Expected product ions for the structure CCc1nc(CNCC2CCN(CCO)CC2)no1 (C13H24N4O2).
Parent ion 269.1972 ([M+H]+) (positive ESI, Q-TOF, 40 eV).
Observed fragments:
[88.076,2] (C4H10NO+)|[98.097,12] (C6H12N+)|
[110.097,2] (C7H12N+)|[140.107,10] (C8H14NO+)|
[142.123,100] (C8H16NO+)
CCS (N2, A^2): 161.5
